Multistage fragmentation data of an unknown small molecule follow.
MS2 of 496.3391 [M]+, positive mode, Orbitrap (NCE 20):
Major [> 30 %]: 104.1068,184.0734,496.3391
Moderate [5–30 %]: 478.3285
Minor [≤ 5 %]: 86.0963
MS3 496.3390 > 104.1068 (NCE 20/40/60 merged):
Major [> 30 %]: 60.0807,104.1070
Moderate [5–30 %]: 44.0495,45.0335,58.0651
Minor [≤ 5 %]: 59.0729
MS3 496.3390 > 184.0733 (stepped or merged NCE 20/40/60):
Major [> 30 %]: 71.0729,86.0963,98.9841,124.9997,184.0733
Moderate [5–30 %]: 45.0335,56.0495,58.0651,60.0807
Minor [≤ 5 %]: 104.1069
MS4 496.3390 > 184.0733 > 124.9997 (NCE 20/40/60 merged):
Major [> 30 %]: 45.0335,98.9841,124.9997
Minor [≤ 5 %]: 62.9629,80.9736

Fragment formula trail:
C24H51NO7P+ -(C19H37O6P)-> C5H14NO+
C24H51NO7P+ -(C19H36O3)-> C5H15NO4P+ -(C3H9N)-> C2H6O4P+
Formula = C24H51NO7P+
Class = Glycerophosphocholines
Smiles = CCCCCCCCCCCCCCCC(=O)OCC(O)COP(=O)(O)OCC[N+](C)(C)C
